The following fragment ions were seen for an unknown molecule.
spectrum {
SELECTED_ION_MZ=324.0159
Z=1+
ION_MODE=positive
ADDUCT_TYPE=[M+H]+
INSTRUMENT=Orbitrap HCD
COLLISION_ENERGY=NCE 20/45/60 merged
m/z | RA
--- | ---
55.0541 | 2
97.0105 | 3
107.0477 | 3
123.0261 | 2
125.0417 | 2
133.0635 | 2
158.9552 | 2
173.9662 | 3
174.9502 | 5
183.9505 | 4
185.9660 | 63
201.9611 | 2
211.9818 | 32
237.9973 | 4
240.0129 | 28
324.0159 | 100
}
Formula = C13H14BrN3S
Smiles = c1sccc1C1CCN(c2ncc(Br)cn2)CC1
